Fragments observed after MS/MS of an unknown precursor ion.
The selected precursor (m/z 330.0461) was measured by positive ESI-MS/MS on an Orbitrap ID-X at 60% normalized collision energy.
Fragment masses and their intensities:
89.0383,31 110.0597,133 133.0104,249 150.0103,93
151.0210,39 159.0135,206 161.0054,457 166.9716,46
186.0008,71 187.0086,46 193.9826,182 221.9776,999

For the [M+H]+ case the neutral comes to 330.0461 - 1.0073 = 329.0388 Da.
Taking C16H12ClN3OS from the 41 candidates at 5 ppm (-0.4 ppm error, RDBE 12).
Fragment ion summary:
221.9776 C10H5ClNOS+, loss of C6H8N2
193.9826 C9H5ClNS+, loss of C7H8N2O
186.0008 C10H4NOS+, loss of C6H9ClN2
159.0135 C9H5NS+, loss of C7H8ClN2O
The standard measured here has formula C16H12ClN3OS and structure s1c(Cl)nc(-c2ccccc2)c1C(=O)NCc1ccccn1.
Similar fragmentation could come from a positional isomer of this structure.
